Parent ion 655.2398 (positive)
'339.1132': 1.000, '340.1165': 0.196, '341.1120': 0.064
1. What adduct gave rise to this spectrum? [2M+Na]+
2. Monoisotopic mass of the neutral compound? 316.1245
3. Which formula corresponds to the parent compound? C17H20N2O2S
4. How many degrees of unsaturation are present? 9
5. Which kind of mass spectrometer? Bruker timsTOF Pro 2
6. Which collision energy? 20 eV
7. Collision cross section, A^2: 253.2
